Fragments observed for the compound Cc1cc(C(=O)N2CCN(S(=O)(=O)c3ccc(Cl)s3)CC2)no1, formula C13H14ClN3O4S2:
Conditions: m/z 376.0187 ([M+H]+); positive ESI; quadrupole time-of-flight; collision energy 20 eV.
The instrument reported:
mz,intensity,formula
194.0934,999,C9H12N3O2+
376.0194,922,C13H15ClN3O4S2+
258.0550,671,C9H12N3O4S+
144.9516,530,
113.0715,410,C5H9N2O+
180.9188,182,C4H2ClO2S2+
292.9824,147,C9H10ClN2O3S2+
152.0828,115,
110.0241,111,C5H4NO2+
83.0605,97,C4H7N2+
166.0984,91,C8H12N3O+
Ion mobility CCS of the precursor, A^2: 180.4
